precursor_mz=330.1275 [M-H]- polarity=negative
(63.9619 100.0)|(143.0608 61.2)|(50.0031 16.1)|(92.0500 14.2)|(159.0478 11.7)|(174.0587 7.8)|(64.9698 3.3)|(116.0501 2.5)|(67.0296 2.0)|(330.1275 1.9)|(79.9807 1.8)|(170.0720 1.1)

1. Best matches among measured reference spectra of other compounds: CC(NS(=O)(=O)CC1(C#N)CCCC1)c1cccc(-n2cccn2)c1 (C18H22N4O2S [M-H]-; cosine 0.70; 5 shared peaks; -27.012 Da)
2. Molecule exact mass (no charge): 331.1354
3. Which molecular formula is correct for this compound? C17H21N3O2S
4. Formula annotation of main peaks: 174.0587 C7H12NO2S-, 159.0478 C7H11O2S-, 143.0608 C9H7N2-, 64.9698 HO2S-, 63.9619 O2S-, 50.0031 C3N-
5. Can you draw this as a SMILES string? O=S(=O)(CC1CC2(CC2)C1)NCc1ccccc1-n1ccnc1
6. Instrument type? Orbitrap ID-X
7. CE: NCE 45
